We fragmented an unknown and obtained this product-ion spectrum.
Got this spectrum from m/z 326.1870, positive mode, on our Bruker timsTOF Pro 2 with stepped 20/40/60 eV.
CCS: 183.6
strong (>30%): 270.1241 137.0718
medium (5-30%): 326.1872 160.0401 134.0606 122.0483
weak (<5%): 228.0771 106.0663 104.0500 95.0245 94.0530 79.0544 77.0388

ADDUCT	[M+H-NH3]+
FORMULA	C19H26N4O2
SMILES	c1(C)cccc(NC(=O)c2cc(C(C)C)n(C(C)(C)C)n2)c1C(N)=O
